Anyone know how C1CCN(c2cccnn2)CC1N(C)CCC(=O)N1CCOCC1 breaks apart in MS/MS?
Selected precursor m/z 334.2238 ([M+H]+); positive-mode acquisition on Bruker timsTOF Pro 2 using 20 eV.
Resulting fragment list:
#1 162.103/51
#2 193.145/16
#3 205.145/49
#4 334.224/100
CCS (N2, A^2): 175.2
